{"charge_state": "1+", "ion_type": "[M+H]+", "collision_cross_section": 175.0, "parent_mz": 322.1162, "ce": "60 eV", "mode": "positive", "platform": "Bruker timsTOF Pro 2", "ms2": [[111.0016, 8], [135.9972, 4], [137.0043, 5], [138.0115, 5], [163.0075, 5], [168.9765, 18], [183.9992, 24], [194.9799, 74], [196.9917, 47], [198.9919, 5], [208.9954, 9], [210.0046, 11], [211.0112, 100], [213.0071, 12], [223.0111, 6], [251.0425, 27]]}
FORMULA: C14H19N5S2
GROUPS: secondary amine; aniline nitrogen; thioether; piperidine; thiazole; pyrimidine
SMILES: CSc1nc2ncnc(N3CCC(NC4CC4)CC3)c2s1
NAME: N-cyclopropyl-1-[2-(methylsulfanyl)-[1,3]thiazolo[4,5-d]pyrimidin-7-yl]piperidin-4-amine
